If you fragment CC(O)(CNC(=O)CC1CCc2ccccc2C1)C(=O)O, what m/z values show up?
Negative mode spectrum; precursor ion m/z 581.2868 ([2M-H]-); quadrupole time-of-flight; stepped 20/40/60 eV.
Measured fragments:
# Large, over 30%
290.1395
# Medium, 5 to 30%
244.1344
# Small, up to 5%
118.0505
CCS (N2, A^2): 236.5
